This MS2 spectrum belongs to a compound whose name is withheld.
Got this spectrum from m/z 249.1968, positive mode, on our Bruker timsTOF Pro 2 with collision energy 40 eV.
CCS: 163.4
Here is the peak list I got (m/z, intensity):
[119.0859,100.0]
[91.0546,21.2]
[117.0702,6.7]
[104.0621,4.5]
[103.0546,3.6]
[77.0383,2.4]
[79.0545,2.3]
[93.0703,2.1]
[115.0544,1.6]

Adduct [M+H]+ -> M = 249.1968 - 1.0073 = 248.1895 Da
Tolerance 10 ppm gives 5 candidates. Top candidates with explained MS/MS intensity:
C15H24N2O +2.7 ppm, 97%
C13H29O2P -4.0 ppm, 0%
C8H21FN8 +8.9 ppm, 80%
We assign C15H24N2O, which fits the MS/MS peaks best (+2.7 ppm; RDBE = 5).
Fragment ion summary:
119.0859 C9H11+, loss of C6H14N2O
117.0702 C9H9+, loss of C6H16N2O
104.0621 C8H8+, loss of C7H17N2O
103.0546 C8H7+, loss of C7H18N2O
91.0546 C7H7+, loss of C8H18N2O; benzyl/tropylium
Solution: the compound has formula C15H24N2O and SMILES Cc1ccc(CNC(C)(C(N)=O)C(C)C)cc1C.
